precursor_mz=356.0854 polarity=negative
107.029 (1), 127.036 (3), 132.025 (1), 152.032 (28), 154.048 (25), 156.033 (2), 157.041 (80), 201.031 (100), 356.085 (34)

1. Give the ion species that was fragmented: [M-H]-
2. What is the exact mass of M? 357.0925
3. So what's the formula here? C18H13F2N3O3
4. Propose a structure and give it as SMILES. O=C(Cn1c(=O)[nH]c2ccccc2c1=O)N1CCc2c(F)cc(F)cc21
5. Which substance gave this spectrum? 3-[2-(4,6-difluoro-2,3-dihydro-1H-indol-1-yl)-2-oxoethyl]-1,2,3,4-tetrahydroquinazoline-2,4-dione
6. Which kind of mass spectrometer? Bruker timsTOF Pro 2
7. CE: stepped 20/40/60 eV
8. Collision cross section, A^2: 187.4
